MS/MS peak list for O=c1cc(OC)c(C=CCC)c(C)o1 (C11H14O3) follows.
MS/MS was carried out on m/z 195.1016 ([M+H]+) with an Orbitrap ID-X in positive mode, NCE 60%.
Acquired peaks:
43.0177	224
55.0540	211	C4H7+
65.0383	170	C5H5+
67.0540	139	C5H7+
68.9968	442
77.0383	199
79.0539	294
91.0539	999	C7H7+
95.0488	225	C6H7O+
105.0695	115	C8H9+
115.0540	284	C9H7+
